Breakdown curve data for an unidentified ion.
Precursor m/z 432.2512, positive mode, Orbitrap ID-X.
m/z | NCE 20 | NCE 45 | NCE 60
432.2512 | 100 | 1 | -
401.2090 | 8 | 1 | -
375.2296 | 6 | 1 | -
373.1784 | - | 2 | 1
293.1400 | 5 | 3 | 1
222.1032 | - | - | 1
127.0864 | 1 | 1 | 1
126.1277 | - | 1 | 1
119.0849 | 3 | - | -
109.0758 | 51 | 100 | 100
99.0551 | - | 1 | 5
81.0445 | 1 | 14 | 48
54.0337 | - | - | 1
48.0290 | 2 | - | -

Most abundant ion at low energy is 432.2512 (C24H30N7O+); at high energy it is 109.0758 (C6H9N2+).
- Ion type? [M+H]+
- Annotate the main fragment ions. 109.0758 C6H9N2+, 81.0445 C4H5N2+
- Give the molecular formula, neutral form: C24H29N7O
- Putative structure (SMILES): CCN(CC)c1ccc(-c2nc3cc(C(=O)NC)ccc3n2Cc2ccn(CC)n2)cn1
- So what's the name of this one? CBP/p300-IN-3
